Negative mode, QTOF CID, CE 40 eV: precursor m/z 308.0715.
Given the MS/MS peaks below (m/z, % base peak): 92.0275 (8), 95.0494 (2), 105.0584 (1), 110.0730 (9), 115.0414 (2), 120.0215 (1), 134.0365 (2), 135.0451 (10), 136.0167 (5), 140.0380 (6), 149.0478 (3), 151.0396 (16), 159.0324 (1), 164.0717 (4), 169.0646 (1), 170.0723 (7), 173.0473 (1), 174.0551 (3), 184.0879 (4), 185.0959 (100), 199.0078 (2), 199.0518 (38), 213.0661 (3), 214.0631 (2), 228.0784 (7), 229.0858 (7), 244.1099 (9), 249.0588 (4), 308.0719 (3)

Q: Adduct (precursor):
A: [M-H]-
Q: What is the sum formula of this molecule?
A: C13H15N3O4S
Q: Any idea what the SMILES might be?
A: COC(=O)c1ccc(S(=O)(=O)Nc2cc(C)nn2C)cc1
